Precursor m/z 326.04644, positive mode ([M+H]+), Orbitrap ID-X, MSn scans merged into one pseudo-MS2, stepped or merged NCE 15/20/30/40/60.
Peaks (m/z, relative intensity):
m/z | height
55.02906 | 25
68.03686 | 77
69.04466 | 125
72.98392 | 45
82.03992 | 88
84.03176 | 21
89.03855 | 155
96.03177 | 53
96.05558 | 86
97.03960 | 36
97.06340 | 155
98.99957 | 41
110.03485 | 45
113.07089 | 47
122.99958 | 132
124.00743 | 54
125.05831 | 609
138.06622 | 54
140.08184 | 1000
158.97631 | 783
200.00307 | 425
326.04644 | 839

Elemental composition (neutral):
C14H13Cl2N3O2
Q: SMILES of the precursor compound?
COc1cnc(N(C)C(=O)Cc2c(Cl)cccc2Cl)nc1
